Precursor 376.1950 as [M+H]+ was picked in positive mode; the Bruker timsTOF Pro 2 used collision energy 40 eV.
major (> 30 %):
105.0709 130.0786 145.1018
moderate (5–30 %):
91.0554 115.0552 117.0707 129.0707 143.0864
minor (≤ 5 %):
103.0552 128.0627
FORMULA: C21H29NO3S
SMILES: Cc1ccccc1C1CC(N(C(=O)CS(=O)(=O)C2CCCC2)C2CC2)C1
